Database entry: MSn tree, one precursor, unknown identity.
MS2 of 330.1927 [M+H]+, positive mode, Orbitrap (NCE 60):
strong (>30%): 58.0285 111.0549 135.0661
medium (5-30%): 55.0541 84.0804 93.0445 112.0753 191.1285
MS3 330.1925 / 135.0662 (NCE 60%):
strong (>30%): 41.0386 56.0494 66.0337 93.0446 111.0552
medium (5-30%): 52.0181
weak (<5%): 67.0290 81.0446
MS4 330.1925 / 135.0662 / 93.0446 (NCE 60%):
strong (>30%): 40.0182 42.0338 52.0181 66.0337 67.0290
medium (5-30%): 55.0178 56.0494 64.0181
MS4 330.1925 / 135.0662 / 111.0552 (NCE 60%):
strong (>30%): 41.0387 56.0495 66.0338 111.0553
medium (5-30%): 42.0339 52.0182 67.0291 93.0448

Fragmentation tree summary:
C17H24N5O2+, minus C11H17NO2 gives C6H7N4+, minus CH2N2 gives C5H5N2+
Anyone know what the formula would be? C17H23N5O2. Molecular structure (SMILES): c1(NC(C)(C)C)ccc(-c2noc(C3(C(=O)NC)CCC3)n2)nc1.
